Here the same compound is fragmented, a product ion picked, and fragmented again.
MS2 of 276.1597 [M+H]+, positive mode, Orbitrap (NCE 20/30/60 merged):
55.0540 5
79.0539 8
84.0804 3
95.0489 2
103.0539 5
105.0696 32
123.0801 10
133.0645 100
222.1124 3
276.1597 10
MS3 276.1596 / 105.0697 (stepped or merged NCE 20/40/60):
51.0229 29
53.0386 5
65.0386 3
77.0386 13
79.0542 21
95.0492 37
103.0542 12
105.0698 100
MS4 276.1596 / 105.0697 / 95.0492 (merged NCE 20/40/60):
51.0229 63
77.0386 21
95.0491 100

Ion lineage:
C16H22NO3+, minus C8H13NO3 gives C8H9+
- Candidate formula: C16H21NO3
- Enter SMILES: Cc1ccc(C(=O)N(CCC(=O)O)CC2CC2)cc1C
